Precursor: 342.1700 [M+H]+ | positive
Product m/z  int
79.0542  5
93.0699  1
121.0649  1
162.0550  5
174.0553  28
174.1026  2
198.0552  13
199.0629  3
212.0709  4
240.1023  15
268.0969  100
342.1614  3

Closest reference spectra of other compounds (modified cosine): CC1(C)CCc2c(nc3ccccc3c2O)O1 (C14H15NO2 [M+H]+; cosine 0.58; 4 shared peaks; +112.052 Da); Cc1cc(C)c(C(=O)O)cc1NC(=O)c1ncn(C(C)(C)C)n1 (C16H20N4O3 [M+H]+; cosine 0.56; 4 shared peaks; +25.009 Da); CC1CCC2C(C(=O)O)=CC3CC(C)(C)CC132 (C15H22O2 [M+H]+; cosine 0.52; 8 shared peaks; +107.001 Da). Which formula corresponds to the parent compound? C20H23NO4. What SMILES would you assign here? CC(C)COC(=O)c1ccccc1N1C(=O)C2C3CCC(C3)C2C1=O. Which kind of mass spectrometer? Orbitrap ID-X. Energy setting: stepped or merged NCE 15/20/60.
